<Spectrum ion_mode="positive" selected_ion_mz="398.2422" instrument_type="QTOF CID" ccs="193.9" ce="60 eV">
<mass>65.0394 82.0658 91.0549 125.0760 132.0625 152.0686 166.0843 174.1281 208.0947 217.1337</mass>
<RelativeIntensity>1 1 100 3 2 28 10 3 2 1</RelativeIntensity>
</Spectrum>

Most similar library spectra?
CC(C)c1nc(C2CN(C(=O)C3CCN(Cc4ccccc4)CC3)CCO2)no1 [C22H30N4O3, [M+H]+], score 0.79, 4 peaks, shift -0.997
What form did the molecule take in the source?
[M+H]+
Write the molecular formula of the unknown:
C21H30F3N3O
For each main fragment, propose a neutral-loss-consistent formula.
166.0843 C7H11F3N+, 152.0686 C6H9F3N+
Which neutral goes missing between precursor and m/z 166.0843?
C14H20N2O
Compound:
N-(1-benzylpiperidin-4-yl)-3,3-dimethyl-4-(trifluoromethyl)piperidine-1-carboxamide
Assigned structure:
CC1(C)CN(C(=O)NC2CCN(Cc3ccccc3)CC2)CCC1C(F)(F)F
